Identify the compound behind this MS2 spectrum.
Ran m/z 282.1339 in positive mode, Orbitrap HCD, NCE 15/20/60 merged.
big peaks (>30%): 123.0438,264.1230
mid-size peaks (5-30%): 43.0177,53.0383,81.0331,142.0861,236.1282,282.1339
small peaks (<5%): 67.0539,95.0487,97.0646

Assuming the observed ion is [M+H]+, M is 282.1339 - 1.0073 = 281.1266 Da.
My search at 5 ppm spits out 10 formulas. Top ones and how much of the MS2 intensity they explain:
C14H19NO5 +1.1 ppm, 100%
C12H21F2NO2S +1.8 ppm, 57%
C9H20ClN5O3 +4.1 ppm, 42%
C8H20N5O4P +4.7 ppm, 29%
Formula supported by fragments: C14H19NO5, +1.1 ppm, RDBE 6.
My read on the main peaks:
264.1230 C14H18NO4+, loss of water (H2O)
236.1282 C13H18NO3+, loss of formic acid (or H2O + CO) (CH2O2)
142.0861 C7H12NO2+, loss of C7H8O3
123.0438 C7H7O2+, loss of C7H13NO3
97.0646 C6H9O+, loss of C8H11NO4
81.0331 C5H5O+, loss of C9H15NO4
53.0383 C4H5+, loss of C10H15NO5
43.0177 C2H3O+, loss of C12H17NO4
Fragment-to-structure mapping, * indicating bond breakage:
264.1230 *C(=O)C1(CNC(=O)c2cc(C)oc2C)CCOCC1
236.1282 *C1(CNC(=O)c2cc(C)oc2C)CCOCC1
123.0438 *C(=O)c1cc(C)oc1C
97.0646 *c1cc(C)oc1C
The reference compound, Cc1cc(C(=O)NCC2(C(=O)O)CCOCC2)c(C)o1, has the formula C14H19NO5.
